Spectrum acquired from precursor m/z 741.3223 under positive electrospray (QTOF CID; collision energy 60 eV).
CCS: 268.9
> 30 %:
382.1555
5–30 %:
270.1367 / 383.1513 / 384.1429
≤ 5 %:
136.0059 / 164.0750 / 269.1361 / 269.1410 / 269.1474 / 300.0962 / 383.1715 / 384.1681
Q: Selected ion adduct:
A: [2M+Na]+
Q: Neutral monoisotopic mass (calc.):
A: 359.1667
Q: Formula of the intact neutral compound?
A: C19H25N3O2S
Q: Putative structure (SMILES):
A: CC(NC(=O)c1ccc(CSc2nccn2C)o1)C1CC2CCC1C2
Q: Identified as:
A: N-(1-{bicyclo[2.2.1]heptan-2-yl}ethyl)-5-{[(1-methyl-1H-imidazol-2-yl)sulfanyl]methyl}furan-2-carboxamide
